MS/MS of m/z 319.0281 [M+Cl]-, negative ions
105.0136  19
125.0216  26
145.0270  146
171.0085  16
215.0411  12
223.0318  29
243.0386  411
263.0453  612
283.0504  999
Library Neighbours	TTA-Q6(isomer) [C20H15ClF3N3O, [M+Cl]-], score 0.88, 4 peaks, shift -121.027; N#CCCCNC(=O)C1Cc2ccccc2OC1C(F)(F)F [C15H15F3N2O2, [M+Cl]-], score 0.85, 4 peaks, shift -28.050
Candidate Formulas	C7H13FN4O5S (-1.3 ppm), C13H11F3N2S (-2.8 ppm), C8H17N2O5PS (-3.1 ppm), C9H14ClFN2O5 (+4.1 ppm), C13H8F4N2O (+5.0 ppm); 49 CHNOPSFCl formulas within 10 ppm
Formula	C13H8F4N2O
Fragments	283.0504 C13H7F4N2O-; 263.0453 C13H6F3N2O-; 243.0386 C13H5F2N2O-; 145.0270 C7H4F3-
Rdbe	9
Groups	amide; benzene ring; pyridine; aryl fluoride
Smiles	O=C(Cc1cc(F)c(F)cc1F)Nc1ccncc1F
Instrument	Bruker timsTOF Pro 2
Collision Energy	20 eV
